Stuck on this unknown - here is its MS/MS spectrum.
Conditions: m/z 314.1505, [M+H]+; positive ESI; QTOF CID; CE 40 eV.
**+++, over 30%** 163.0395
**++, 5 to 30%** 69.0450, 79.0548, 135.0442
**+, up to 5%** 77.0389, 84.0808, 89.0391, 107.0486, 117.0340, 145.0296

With [M+H]+ as the ion type, we get M = 314.1505 - 1.0073 = 313.1432.
10 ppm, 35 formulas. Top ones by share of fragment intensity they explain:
C10H19N9OS -0.3 ppm, 100%
C14H20FN3O4 -1.8 ppm, 100%
C17H19N3O3 +1.9 ppm, 100%
C12H20ClN7O +4.6 ppm, 100%
Equal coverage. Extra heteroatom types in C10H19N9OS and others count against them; C17H19N3O3 stands (+1.9 ppm, RDBE 10).
Interpreting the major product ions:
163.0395 C9H7O3+, loss of C8H13N3
135.0442 C8H7O2+, loss of C9H13N3O
79.0548 C6H7+, loss of C11H13N3O3
77.0389 C6H5+, loss of C11H15N3O3; phenyl
69.0450 C3H5N2+, loss of C14H15NO3
Cleaved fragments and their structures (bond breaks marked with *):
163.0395 *C(=O)c1ccc(CC(=O)O)cc1
135.0442 *c1ccc(CC(=O)O)cc1
79.0548 *c1ccc(*)cc1
77.0389 *c1ccc(*)cc1
Taken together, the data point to rac-2-(4-{[(1R,2S)-2-(1H-imidazol-1-yl)cyclopentyl]carbamoyl}phenyl)acetic acid (C17H19N3O3; O=C(O)Cc1ccc(C(=O)NC2CCCC2n2ccnc2)cc1).
